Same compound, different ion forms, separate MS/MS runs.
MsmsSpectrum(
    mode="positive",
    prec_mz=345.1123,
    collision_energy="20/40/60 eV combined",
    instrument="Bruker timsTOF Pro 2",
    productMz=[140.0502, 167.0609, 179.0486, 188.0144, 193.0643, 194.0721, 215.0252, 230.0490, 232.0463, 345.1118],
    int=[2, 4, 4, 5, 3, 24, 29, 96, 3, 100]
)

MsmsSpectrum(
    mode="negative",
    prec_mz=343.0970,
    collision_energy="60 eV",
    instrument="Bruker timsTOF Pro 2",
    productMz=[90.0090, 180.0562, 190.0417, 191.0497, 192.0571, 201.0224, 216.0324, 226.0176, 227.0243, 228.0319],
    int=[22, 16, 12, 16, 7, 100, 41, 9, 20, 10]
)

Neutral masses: 344.1050 from 345.1123 as [M+H]+, 344.1043 from 343.0970 as [M-H]-.
FORMULA: C17H17ClN4O2
FRAGMENTS: from the [M+H]+ precursor, 230.0490 C12H9ClN3+, 194.0721 C12H8N3+, 167.0609 C11H7N2+
NAME: 8-chloro-6-methyl-4-{[2-(morpholin-4-yl)-2-oxoethyl]amino}quinoline-3-carbonitrile
SMILES: Cc1cc(Cl)c2ncc(C#N)c(NCC(=O)N3CCOCC3)c2c1
